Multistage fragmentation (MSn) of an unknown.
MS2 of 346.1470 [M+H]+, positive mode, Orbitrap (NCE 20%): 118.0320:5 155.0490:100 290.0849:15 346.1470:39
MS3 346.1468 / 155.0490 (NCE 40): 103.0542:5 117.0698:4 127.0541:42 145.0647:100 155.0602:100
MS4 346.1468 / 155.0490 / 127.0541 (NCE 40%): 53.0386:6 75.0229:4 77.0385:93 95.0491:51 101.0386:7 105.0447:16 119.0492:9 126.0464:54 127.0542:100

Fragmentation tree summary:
C19H24NO3S+, minus C8H17NO2S gives C11H7O+, minus CO gives C10H7+
- Neutral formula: C19H23NO3S
- Which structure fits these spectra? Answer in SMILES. CC(C)(C)S(=O)(=O)C1CCN(C(=O)c2ccc3ccccc3c2)C1
